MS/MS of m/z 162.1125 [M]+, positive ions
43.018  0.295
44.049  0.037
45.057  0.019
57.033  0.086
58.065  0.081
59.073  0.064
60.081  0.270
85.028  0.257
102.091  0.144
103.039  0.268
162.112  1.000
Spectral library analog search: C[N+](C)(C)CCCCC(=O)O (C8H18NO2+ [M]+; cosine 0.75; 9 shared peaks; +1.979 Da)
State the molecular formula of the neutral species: C7H16NO3+
Identify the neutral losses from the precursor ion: C3H9N (trimethylamine) to 103.039; C2H4O2 (acetic acid) to 102.091
State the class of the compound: Organonitrogen compounds / Quaternary ammonium salts
Groups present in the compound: carboxylic acid; alcohol; quaternary ammonium
Elucidated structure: C[N+](C)(C)CC(O)CC(=O)O
Name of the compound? L-carnitine
Instrument: Orbitrap ID-X, MSn scans merged into one pseudo-MS2
Collision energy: merged NCE 20/40/45/60
